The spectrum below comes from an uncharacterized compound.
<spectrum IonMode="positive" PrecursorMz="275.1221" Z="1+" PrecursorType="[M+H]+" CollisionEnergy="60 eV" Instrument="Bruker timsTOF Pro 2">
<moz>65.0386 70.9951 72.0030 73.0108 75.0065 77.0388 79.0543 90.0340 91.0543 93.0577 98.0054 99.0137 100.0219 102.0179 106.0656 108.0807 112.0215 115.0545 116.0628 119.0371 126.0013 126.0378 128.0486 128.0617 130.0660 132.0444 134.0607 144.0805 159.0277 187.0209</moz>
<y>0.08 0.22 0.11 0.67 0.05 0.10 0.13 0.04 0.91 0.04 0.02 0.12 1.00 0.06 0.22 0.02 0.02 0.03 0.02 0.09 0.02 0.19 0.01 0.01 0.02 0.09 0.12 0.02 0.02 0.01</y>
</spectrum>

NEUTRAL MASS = 274.1140
PRECURSOR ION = C15H19N2OS+
FRAGMENTS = 106.0656 C7H8N+; 100.0219 C4H6NS+; 91.0543 C7H7+
DIAGNOSTIC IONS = 77.0388 = phenyl
FORMULA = C15H18N2OS
RDBE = 8
GROUPS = amide; benzene ring; thiazole
SMILES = Cc1ccccc1N(C(=O)c1scnc1C)C(C)C
NAME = 4-methyl-N-(2-methylphenyl)-N-(propan-2-yl)-1,3-thiazole-5-carboxamide
